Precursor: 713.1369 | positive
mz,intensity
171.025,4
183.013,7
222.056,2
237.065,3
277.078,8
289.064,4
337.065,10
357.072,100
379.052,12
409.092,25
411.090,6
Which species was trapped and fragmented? [2M+H]+
Mass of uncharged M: 356.0642
Provide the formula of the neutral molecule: C15H14F2N2O4S
functional_groups: amide; aniline nitrogen; sulfonamide; benzene ring
Deduced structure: O(c1cccc(C(=O)Nc2ccc(NS(C)(=O)=O)cc2)c1)C(F)F
Instrument: Bruker timsTOF Pro 2
Collision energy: 40 eV
CCS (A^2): 247.2
